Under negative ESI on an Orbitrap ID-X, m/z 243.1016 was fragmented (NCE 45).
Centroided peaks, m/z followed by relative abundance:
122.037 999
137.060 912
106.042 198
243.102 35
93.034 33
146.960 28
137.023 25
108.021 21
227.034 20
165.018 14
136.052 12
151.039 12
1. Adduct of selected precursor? [M-H]-
2. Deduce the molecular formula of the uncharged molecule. C15H16O3
3. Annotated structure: COc1cc(O)cc(CCc2ccccc2O)c1
4. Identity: Batatasin IV
5. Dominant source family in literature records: Dioscoreaceae
